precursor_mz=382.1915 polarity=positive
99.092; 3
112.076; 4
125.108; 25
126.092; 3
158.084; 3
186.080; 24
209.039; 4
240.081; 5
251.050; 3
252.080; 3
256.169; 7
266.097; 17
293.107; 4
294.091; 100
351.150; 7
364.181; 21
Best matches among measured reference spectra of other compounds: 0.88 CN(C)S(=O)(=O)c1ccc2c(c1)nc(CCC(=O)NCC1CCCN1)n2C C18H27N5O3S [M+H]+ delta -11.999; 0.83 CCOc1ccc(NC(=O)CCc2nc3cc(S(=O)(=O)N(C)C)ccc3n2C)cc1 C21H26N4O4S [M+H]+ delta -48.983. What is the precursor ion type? [M+H]+. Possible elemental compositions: C17H27N5O3S (+2.0 ppm), C17H27F4N3S (-5.1 ppm), C19H25F2N3O3 (-5.7 ppm), C21H29ClFNO2 (-7.5 ppm); 60 CHNOPSFCl formulas within 10 ppm. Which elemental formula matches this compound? C17H27N5O3S. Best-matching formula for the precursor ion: C17H28N5O3S+. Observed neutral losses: H2O (water) to 364.181. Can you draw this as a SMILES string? CC(CN)N(C)C(=O)CCc1nc2cc(S(=O)(=O)N(C)C)ccc2n1C. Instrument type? Bruker timsTOF Pro 2. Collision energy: 40 eV. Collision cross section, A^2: 187.4.
